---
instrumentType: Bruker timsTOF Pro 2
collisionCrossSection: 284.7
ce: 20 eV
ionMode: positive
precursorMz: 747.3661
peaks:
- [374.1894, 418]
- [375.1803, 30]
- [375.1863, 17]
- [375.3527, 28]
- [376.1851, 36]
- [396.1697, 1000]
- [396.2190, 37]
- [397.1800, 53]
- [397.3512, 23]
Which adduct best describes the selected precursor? [2M+H]+
Chemical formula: C20H24FN3O3
